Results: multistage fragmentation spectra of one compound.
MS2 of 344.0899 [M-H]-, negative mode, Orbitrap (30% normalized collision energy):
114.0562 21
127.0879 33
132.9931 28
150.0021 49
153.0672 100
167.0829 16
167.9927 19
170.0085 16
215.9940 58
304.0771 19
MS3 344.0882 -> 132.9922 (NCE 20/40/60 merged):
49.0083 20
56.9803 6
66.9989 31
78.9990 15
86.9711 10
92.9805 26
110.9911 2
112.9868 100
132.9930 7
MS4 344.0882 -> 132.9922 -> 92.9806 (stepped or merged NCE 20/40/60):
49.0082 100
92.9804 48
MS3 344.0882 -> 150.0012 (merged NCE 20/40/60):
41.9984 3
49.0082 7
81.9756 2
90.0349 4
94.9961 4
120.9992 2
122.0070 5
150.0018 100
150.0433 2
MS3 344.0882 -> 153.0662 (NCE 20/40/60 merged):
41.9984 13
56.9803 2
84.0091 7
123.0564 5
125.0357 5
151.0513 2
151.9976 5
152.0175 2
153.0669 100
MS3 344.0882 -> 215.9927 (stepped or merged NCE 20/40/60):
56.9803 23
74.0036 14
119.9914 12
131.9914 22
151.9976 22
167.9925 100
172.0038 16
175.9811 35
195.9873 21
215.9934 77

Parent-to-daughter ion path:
C14H16F2N3O3S- -(C9H13N3O3)-> C5H3F2S- -(F2H2)-> C5HS-
C14H16F2N3O3S- -(C7H7F2NOS)-> C7H9N2O2-
1. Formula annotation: C14H17F2N3O3S
2. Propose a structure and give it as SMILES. CNC(=O)C1CCCN1C(=O)CNC(=O)c1ccsc1C(F)F
